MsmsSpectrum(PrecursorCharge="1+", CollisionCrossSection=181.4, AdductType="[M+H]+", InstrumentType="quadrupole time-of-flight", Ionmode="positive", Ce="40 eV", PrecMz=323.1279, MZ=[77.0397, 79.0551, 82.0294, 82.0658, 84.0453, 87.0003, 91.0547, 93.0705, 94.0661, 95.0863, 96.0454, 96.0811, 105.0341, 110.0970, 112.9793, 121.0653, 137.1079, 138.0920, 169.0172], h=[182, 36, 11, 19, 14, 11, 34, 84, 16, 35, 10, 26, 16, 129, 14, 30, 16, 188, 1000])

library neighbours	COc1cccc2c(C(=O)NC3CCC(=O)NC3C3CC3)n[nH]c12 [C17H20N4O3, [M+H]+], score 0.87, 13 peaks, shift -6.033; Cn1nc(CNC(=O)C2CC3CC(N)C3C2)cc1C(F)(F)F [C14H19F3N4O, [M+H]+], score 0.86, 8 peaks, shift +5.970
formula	C15H19ClN4O2
name	4-chloro-3-cyclopropyl-N-[(2S,3R)-2-cyclopropyl-6-oxopiperidin-3-yl]-1H-pyrazole-5-carboxamide
smiles	O=C1CCC(NC(=O)c2[nH]nc(C3CC3)c2Cl)C(C2CC2)N1
